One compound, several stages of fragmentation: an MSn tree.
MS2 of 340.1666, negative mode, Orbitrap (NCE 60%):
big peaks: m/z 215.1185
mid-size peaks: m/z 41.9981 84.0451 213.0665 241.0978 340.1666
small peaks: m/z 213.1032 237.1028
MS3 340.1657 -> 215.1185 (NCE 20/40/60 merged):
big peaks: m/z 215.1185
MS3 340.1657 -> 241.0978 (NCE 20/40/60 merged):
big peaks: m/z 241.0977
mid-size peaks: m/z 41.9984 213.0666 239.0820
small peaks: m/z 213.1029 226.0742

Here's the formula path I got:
C19H22N3O3- -(C6H7NO2)-> C13H15N2O-
C19H22N3O3- -(C5H9NO)-> C14H13N2O2-
1. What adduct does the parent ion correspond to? [M-H]-
2. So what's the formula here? C19H23N3O3
3. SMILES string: Cc1oc2nc3c(c(NC(=O)CN4CCCC4=O)c2c1C)CCCC3
4. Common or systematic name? Coluracetam
